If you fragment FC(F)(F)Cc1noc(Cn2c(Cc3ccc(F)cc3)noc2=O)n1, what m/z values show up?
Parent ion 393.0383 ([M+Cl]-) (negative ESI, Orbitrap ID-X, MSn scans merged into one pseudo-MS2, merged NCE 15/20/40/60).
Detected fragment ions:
#1 40.0066:3 "CN2-"
#2 41.9983:29 "CNO-"
#3 56.0141:30
#4 64.0192:10
#5 88.0004:12
#6 108.0067:10
#7 114.0350:6
#8 134.0412:100
#9 165.0283:75 "C5H4F3N2O-"
#10 313.0724:11 "C13H9F4N4O-"
#11 357.0622:33 "C14H9F4N4O3-"
